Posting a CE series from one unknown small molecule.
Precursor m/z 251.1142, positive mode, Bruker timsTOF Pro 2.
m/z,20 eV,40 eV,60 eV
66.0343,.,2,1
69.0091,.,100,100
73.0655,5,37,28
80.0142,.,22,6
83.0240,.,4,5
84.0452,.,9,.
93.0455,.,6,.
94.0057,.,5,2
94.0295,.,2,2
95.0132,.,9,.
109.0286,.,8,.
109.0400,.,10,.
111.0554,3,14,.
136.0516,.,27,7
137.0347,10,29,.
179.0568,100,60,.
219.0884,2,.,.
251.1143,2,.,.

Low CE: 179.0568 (C7H7N4O2+) most intense. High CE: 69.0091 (C2HN2O+) most intense.
Which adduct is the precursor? [M+H]+
Dominant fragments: 179.0568 C7H7N4O2+; 111.0554 C5H7N2O+; 80.0142 C4H2NO+; 73.0655 C4H9O+; 69.0091 C2HN2O+
So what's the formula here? C11H14N4O3
Proper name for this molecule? 6-[3-(2-methoxypropan-2-yl)-1,2,4-oxadiazol-5-yl]-2-methyl-2,3-dihydropyridazin-3-one
Give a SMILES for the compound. COC(C)(C)c1noc(-c2ccc(=O)n(C)n2)n1
